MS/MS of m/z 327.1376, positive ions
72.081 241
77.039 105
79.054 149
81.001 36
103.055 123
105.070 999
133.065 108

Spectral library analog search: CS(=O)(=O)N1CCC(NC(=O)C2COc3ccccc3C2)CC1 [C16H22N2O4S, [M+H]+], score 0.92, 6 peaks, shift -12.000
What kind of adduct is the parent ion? [M+H]+
So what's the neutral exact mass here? 326.1300
Provide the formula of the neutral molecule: C15H22N2O4S
Key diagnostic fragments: 77.039 = phenyl
Structure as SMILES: Cc1ccc2c(c1)C(NC(=O)NCC(C)(C)S(C)(=O)=O)CO2
Instrument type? Bruker timsTOF Pro 2
Energy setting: 60 eV
Collision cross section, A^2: 168.5
